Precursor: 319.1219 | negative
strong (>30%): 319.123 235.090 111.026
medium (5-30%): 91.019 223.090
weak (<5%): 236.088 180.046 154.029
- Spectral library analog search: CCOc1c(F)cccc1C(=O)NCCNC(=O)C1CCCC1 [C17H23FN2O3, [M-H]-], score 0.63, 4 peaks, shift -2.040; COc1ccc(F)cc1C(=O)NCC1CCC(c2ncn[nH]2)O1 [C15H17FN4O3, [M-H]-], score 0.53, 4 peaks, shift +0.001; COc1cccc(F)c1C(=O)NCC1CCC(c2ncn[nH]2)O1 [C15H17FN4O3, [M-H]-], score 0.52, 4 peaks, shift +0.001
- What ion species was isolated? [M-H]-
- Deduce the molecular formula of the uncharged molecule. C15H17FN4O3
- In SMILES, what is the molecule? Cc1noc(CN2CCN(C(=O)c3c(O)cccc3F)CC2)n1
- Instrument: Bruker timsTOF Pro 2
- CE: stepped 20/40/60 eV
- Collision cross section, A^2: 178.7
